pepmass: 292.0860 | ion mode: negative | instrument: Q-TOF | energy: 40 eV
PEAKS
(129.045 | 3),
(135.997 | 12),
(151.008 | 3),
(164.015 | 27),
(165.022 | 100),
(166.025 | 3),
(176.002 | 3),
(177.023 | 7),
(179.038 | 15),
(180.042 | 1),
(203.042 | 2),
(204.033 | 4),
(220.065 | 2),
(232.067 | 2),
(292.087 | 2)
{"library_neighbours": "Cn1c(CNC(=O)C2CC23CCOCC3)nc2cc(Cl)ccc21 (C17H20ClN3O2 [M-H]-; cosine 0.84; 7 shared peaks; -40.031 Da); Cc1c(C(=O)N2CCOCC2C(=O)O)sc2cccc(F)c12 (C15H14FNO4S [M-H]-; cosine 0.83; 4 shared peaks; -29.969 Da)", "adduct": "[M-H]-", "candidate_formulas": "C14H16ClN3O2 (+0.6 ppm), C11H17ClFN3O3 (-3.3 ppm), C10H9F2N9 (-5.5 ppm); 37 CHNOPSFCl formulas within 10 ppm", "formula": "C14H16ClN3O2", "fragments": "179.038 C9H8ClN2-; 165.022 C8H6ClN2-; 135.997 C7H3ClN-", "groups": "carboxylic acid, tertiary amine, benzene ring, pyrrolidine, imidazole, aryl chloride", "smiles": "Cn1c(CN2CCCC2C(=O)O)nc2cc(Cl)ccc21"}
